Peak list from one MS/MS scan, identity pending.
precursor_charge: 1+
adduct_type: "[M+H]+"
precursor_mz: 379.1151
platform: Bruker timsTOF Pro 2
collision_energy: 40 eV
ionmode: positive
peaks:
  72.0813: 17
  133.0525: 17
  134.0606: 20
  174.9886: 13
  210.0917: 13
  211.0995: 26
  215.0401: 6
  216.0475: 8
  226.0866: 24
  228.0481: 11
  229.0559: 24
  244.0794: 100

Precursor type [M+H]+; M(neutral) = 379.1151 - 1.0073 = 378.1078 Da.
Formula: C18H22N2O3S2, +1.7 ppm, RDBE 9 (one of 151 candidates at 10 ppm).
So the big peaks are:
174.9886 C6H7O2S2+, loss of C12H16N2O
134.0606 C8H8NO+, loss of C10H15NO2S2
133.0525 C8H7NO+, loss of C10H16NO2S2
72.0813 C4H10N+, loss of C14H13NO3S2
Candidate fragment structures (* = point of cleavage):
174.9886 *S(=O)(=O)c1ccc(CC)s1
134.0606 *Nc1cccc(C)c1C(*)=O
133.0525 *Nc1cccc(C)c1C(*)=O
72.0813 *N1CCCC1
Hence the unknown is N1(C(=O)c2c(C)cccc2NS(=O)(=O)c2ccc(CC)s2)CCCC1, corresponding to C18H22N2O3S2.
